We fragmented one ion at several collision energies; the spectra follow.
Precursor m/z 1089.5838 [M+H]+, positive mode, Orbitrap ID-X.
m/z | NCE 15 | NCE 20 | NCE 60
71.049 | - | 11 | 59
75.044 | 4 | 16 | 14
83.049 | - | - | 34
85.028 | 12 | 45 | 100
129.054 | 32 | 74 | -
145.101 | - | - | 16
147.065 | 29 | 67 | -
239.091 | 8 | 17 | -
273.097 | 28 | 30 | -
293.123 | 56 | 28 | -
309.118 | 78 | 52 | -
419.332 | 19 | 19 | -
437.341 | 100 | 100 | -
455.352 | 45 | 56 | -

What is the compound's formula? C54H88O22
Any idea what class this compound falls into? Terpene glycosides
Candidate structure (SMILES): CC1OC(OC2C(OC3CCC4(C)C(CCC5(C)C4C=CC46OCC7(CCC(C)(C)CC74)C(OC4OC(C)C(O)C(O)C4O)CC56C)C3(C)CO)OC(CO)C(O)C2OC2OC(CO)C(O)C(O)C2O)C(O)C(O)C1O
